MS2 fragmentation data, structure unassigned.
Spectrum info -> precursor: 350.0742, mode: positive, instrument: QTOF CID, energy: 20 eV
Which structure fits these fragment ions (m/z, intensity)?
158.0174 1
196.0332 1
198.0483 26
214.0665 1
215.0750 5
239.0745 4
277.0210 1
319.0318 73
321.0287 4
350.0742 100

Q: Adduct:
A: [M+H]+
Q: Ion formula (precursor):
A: C13H18ClFN3O3S+
Q: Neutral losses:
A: CH5N (methylamine) to 319.0318
Q: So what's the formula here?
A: C13H17ClFN3O3S
Q: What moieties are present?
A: amide, aniline nitrogen, sulfonamide, benzene ring, pyrrolidine, aryl fluoride, aryl chloride
Q: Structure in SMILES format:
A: CNS(=O)(=O)CC(=O)NC1CCN(c2ccc(F)c(Cl)c2)C1
